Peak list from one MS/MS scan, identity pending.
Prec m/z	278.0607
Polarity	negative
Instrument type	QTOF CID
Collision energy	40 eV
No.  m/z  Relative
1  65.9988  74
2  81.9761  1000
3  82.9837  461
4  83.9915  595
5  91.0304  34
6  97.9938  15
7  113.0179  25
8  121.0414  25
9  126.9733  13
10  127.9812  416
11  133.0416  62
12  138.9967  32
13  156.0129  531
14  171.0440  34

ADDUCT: [M-H]-
FORMULA: C12H13N3O3S
SMILES: CCOC(=O)c1csc(CNC(=O)c2ccc[nH]2)n1
